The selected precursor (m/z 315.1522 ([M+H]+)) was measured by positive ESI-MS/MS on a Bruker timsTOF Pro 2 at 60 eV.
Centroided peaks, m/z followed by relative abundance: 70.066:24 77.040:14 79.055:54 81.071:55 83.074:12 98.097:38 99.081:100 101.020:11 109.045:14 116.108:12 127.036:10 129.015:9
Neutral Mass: 314.1442
Precursor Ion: C15H21F2N2O3+
Fragments: 99.081 C6H11O+, 98.097 C6H12N+, 81.071 C6H9+
Formula: C15H20F2N2O3
Rdbe: 6
Groups: urea; benzene ring; aryl fluoride
Smiles: CC(NC(=O)NCCOc1ccc(F)cc1F)C1CCCO1
